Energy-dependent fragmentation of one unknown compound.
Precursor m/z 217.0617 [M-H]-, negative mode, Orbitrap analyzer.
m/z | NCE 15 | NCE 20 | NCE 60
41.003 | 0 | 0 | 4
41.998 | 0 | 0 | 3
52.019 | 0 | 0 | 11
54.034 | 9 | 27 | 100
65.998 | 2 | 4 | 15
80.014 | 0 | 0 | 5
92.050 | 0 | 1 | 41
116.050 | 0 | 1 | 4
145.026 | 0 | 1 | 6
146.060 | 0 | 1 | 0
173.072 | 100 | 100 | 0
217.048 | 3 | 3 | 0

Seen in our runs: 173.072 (C10H9N2O-) tops the low-energy scan, 54.034 (C3H4N-) tops the high-energy scan.
1. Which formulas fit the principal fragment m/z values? 173.072 C10H9N2O-, 92.050 C6H6N-, 65.998 C3NO-, 54.034 C3H4N-, 52.019 C3H2N-
2. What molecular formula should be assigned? C11H10N2O3
3. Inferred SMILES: O=C(O)CC1=NN(c2ccccc2)C(=O)C1
